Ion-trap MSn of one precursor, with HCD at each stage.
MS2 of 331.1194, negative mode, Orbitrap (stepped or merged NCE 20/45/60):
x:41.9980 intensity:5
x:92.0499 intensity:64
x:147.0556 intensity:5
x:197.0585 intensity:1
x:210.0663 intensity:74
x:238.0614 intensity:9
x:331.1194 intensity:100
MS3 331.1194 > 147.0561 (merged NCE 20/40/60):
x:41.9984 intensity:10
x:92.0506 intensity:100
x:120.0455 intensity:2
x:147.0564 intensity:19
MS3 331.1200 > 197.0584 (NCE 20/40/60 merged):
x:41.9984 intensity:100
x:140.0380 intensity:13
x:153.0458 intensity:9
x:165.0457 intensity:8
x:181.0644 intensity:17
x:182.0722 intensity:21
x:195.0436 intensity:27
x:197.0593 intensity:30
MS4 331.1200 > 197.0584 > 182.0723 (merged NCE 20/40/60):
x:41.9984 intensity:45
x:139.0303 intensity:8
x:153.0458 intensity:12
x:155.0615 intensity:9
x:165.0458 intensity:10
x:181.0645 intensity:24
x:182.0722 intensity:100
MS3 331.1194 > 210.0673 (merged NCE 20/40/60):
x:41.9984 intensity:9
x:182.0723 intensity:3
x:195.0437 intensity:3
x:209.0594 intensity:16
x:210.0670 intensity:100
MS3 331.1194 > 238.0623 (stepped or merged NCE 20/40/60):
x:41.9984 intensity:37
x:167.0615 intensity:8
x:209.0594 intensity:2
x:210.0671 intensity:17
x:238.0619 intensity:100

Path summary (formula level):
C19H15N4O2- -(C8H8NO)-> C11H7N3O-
C19H15N4O2- -(C7H7NO)-> C12H8N3O-
C19H15N4O2- -(C6H7N)-> C13H8N3O2-
{"adduct": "[M-H]-", "formula": "C19H16N4O2", "smiles": "Cc1ccc2ncc3c(=O)n(CC(=O)Nc4ccccc4)[nH]c3c2c1", "name": "2-{8-METHYL-3-OXO-2H,3H,5H-PYRAZOLO[4,3-C]QUINOLIN-2-YL}-N-PHENYLACETAMIDE"}
